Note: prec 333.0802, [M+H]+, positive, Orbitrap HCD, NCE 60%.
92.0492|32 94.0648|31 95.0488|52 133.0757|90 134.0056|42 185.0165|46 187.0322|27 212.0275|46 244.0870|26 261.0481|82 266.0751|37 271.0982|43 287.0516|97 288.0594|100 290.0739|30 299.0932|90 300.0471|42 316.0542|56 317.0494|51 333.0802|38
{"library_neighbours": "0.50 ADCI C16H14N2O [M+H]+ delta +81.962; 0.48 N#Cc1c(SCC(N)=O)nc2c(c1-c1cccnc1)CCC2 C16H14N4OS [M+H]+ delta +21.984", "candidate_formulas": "C18H12N4OS (-0.8 ppm), C10H16N6O3S2 (+1.2 ppm), C8H18FN4O5PS (+2.9 ppm), C11H9FN10S (+3.9 ppm), C9H12F4N4O5 (-4.4 ppm); 42 CHNOPSFCl formulas within 5 ppm", "formula": "C18H12N4OS", "rdbe": "15", "smiles": "Cc1nn(-c2ccccc2)c2[nH]c(=O)c(C#N)c(-c3cccs3)c12"}
